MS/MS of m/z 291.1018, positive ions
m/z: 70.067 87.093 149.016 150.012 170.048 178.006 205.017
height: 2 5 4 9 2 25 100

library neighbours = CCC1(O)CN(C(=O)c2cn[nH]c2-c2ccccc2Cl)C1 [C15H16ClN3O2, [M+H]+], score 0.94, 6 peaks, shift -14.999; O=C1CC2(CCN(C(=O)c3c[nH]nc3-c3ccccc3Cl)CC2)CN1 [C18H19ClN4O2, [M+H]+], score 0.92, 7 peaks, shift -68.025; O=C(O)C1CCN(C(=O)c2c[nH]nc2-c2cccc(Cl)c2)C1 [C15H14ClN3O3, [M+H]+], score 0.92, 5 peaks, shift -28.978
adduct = [M+H]+
formula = C14H15ClN4O
precursor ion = C14H16ClN4O+
fragments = 205.017 C10H6ClN2O+, 87.093 C4H11N2+
groups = amide; primary amine; benzene ring; pyrrolidine; pyrazole; aryl chloride
name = 1-[3-(2-chlorophenyl)-1H-pyrazole-4-carbonyl]pyrrolidin-3-amine
smiles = NC1CCN(C(=O)c2c[nH]nc2-c2ccccc2Cl)C1
instrument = Bruker timsTOF Pro 2
collision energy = 40 eV
